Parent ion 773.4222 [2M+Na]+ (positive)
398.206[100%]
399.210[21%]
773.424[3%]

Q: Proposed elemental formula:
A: C20H29N3O4
Q: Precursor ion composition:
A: C40H58N6NaO8+
Q: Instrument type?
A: Bruker timsTOF Pro 2
Q: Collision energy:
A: 20 eV
Q: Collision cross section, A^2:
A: 283.8
